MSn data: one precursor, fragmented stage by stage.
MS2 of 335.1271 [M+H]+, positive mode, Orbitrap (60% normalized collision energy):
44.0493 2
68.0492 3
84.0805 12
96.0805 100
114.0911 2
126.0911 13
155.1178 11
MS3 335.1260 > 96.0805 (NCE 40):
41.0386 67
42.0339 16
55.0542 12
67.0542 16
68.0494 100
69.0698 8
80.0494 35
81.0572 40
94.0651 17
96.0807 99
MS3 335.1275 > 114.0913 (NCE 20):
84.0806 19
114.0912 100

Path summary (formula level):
C16H20ClN4O2+ -(C10H10ClN3O2)-> C6H10N+
C16H20ClN4O2+ -(C10H8ClN3O)-> C6H12NO+
Question: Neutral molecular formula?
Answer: C16H19ClN4O2
Question: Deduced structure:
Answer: CC(=O)NC1CCCN(Cc2nc(-c3ccc(Cl)cc3)no2)C1
